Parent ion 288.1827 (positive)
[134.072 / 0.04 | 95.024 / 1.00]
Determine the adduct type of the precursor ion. [M+H]+. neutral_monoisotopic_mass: 287.1746. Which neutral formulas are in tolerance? C15H21N5O (+2.8 ppm), C13H26N3O2P (-2.9 ppm), C15H29NS2 (+4.5 ppm), C9H23F2N5O3 (-5.1 ppm), C10H21F4N5 (+7.4 ppm); 10 CHNOPSFCl formulas within 10 ppm. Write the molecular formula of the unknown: C15H21N5O. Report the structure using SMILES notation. CN(C)c1ncccc1N(C)C(=O)c1ccn(C(C)C)n1. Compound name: N-[2-(dimethylamino)pyridin-3-yl]-N-methyl-1-(propan-2-yl)-1H-pyrazole-3-carboxamide. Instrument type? Bruker timsTOF Pro 2. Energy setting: 60 eV. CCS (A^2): 168.4.
